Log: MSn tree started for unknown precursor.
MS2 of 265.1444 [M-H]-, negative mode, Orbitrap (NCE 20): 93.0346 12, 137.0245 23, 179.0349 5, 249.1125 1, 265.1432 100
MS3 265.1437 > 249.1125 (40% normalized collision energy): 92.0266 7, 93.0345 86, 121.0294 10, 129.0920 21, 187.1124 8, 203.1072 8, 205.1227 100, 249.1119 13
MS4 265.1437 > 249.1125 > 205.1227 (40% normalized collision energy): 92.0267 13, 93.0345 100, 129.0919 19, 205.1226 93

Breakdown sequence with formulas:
C15H21O4- -(CH4)-> C14H17O4- -(CO2)-> C13H17O2-
- Provide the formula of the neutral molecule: C15H22O4
- Likely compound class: Prenol lipids / Sesquiterpenoids
- npclassifier: Terpenoids / Sesquiterpenoids / Bisabolane sesquiterpenoids
- Compound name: S-Sydonic acid
- 2D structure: CC(C)CCCC(C)(O)c1ccc(C(=O)O)cc1O
- The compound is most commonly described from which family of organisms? Trichocomaceae
